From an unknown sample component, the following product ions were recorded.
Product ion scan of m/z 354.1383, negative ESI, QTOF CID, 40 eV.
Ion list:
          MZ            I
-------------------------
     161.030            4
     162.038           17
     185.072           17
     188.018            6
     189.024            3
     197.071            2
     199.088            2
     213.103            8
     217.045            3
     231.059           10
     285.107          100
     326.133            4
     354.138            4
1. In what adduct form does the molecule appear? [M-H]-
2. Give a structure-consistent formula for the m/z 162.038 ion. C9H8NS-
3. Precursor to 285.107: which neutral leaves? C2H3N3
4. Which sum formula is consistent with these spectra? C18H21N5OS
5. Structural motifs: amide; piperidine; thiophene
6. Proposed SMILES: Cc1ccc(-c2c[nH]cc2C(=O)N2CCC(Cn3ccnn3)CC2)s1
